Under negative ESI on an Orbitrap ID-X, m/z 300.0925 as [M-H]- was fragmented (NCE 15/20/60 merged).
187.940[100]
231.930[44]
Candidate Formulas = C14H15N5OS (+0.2 ppm), C14H21ClNO2P (-0.2 ppm), C11H16FN5O2S (-3.6 ppm), C11H22ClFNO3P (-4.0 ppm), C9H15F4N5S (+4.5 ppm); 18 CHNOPSFCl formulas within 5 ppm
Formula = C14H15N5OS
